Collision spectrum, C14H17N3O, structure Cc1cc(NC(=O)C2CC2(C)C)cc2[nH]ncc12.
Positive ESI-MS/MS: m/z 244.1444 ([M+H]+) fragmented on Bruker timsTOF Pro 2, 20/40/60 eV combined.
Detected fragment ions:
# big peaks [30-100%]
244.1448 [C14H18N3O+], 148.0874 [C8H10N3+]
# mid-size peaks [5-30%]
133.0639, 104.0500, 131.0607 [C8H7N2+], 97.0653 [C6H9O+], 121.0764
# small peaks [0-5%]
77.0391 [C6H5+], 94.0656 [C6H8N+], 174.0668 [C9H8N3O+], 147.0794
Collision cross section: 167.3
